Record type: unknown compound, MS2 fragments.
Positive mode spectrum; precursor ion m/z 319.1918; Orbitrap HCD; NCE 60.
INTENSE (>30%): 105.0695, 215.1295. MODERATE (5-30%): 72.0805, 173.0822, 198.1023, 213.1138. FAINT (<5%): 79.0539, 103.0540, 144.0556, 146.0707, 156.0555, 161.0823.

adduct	[M+H]+
neutral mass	318.1844
fragments	215.1295 C12H15N4+; 213.1138 C12H13N4+; 173.0822 C9H9N4+; 105.0695 C8H9+; 72.0805 C4H10N+
formula	C20H22N4
class	Diazanaphthalenes / Benzodiazines
name	importazole
smiles	C1CCCN1c1nc(NC(C)c2ccccc2)c2ccccc2n1
